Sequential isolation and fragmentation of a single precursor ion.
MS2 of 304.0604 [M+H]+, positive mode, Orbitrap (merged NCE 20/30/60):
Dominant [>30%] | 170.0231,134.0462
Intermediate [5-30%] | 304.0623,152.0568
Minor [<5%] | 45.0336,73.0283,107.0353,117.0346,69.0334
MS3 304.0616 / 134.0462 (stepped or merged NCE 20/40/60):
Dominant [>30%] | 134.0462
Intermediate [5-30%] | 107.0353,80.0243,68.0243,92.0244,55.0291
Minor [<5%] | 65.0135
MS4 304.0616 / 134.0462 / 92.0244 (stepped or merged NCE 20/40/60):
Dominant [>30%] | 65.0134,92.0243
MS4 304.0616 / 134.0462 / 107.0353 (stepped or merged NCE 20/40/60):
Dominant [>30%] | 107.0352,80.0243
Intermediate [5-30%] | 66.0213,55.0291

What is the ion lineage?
C10H12ClFN5O3+, minus C5H8ClFO3 gives C5H4N5+, minus CH2N2 gives C4H2N3+
C10H12ClFN5O3+, minus C5H8ClFO3 gives C5H4N5+, minus CHN gives C4H3N4+
Predicted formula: C10H11ClFN5O3
Chemical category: Nucleosides, nucleotides, and analogues > Purine nucleosides > Purine 2-deoxyribonucleosides
Identify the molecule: Clofarabine
Give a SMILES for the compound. Nc1nc(Cl)nc2c1ncn2C1OC(CO)C(O)C1F
